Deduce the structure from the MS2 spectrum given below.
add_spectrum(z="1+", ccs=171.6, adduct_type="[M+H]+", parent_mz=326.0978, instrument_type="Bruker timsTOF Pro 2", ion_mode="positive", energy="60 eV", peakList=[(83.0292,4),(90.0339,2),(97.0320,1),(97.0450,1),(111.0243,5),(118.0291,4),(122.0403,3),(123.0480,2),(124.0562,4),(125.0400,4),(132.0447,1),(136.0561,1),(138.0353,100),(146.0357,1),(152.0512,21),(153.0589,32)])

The [M+H]+ assignment implies a neutral mass of 326.0978 - 1.0073 = 325.0905 Da.
Mass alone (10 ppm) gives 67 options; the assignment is C14H16FN3O3S, error +2.7 ppm, RDBE 8.
Top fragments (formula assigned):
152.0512 C8H7FNO+, loss of C6H10N2O2S
138.0353 C7H5FNO+, loss of C7H12N2O2S
125.0400 C7H6FO+, loss of C7H11N3O2S
124.0562 C7H7FN+, loss of C7H10N2O3S
122.0403 C7H5FN+, loss of C7H12N2O3S
118.0291 C7H4NO+, loss of C7H13FN2O2S
111.0243 C6H4FO+, loss of C8H13N3O2S
83.0292 C5H4F+, loss of C9H13N3O3S
Putative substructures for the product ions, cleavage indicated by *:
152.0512 *N1CCOc2cccc(F)c21
125.0400 *COc1cccc(F)c1*
111.0243 *Oc1cccc(F)c1*
Note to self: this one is CC(C)n1cnc(S(=O)(=O)N2CCOc3cccc(F)c32)c1, C14H16FN3O3S.
